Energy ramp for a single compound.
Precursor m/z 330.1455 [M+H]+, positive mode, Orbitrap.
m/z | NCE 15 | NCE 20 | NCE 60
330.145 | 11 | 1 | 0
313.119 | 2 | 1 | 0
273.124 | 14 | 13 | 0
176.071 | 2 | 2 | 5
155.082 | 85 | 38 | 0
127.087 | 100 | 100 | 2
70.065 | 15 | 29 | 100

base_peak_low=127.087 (C6H11N2O+); base_peak_high=70.065 (C4H8N+)
{"formula": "C17H19N3O4", "smiles": "Cc1cc(=O)oc2cc(NC(=O)C3CCCN3C(=O)CN)ccc12"}
